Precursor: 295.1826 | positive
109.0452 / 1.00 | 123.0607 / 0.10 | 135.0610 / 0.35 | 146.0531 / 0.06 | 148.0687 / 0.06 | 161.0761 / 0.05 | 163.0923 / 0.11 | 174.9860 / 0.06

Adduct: [M+H]+
Formula: C16H23FN2O2
Groups: methoxy; urea; benzene ring; pyrrolidine; aryl fluoride
Smiles: COCC(C)NC(=O)N1CCC(Cc2ccc(F)cc2)C1
Instrument: Orbitrap ID-X
Collision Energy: NCE 60%
